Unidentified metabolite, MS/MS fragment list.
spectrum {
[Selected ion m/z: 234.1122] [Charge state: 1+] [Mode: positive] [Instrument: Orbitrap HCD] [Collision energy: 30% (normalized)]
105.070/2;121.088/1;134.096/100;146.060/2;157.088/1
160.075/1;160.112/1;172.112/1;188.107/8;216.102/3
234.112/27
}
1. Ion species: [M+H]+
2. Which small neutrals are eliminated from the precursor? H2O (water) to 216.102; CH2O2 (formic acid (or H2O + CO)) to 188.107
3. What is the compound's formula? C13H15NO3
4. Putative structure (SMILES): Cc1cccc(N2CC(C(=O)O)CC2=O)c1C
